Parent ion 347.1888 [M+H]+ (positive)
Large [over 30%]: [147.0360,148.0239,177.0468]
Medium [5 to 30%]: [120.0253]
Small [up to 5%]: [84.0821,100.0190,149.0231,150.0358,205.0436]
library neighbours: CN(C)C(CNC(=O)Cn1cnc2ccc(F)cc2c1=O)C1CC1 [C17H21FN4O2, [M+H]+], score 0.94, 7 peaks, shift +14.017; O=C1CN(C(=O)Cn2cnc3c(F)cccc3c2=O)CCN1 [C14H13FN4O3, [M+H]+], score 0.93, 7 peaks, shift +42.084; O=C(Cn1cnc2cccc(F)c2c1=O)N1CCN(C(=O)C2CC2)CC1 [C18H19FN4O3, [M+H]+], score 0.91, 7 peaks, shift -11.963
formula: C18H23FN4O2
precursor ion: C18H24FN4O2+
fragments: 177.0468 C9H6FN2O+; 147.0360 C8H4FN2+
smiles: C1CCN(CC(C)CNC(=O)Cn2cnc3ccc(F)cc3c2=O)C1
instrument: Bruker timsTOF Pro 2
collision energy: 60 eV
ccs: 178.1
